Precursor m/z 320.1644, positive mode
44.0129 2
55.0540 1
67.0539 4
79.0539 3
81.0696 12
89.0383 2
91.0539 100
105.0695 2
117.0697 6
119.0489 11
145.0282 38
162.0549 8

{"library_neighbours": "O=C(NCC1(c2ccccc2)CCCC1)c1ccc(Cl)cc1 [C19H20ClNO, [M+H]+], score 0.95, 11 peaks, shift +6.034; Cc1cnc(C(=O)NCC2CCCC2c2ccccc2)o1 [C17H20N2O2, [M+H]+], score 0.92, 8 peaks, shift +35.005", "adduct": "[M+H]+", "neutral_mass": "319.1572", "formula": "C21H21NO2", "fragments": "162.0549 C9H8NO2+; 145.0282 C9H5O2+; 119.0489 C8H7O+; 117.0697 C9H9+; 91.0539 C7H7+; 81.0696 C6H9+; 67.0539 C5H7+", "name": "N-[(1-phenylcyclopentyl)methyl]-1-benzofuran-2-carboxamide", "smiles": "c1cccc(C2(CNC(=O)c3cc4ccccc4o3)CCCC2)c1", "instrument": "Orbitrap ID-X", "collision_energy": "NCE 60%"}
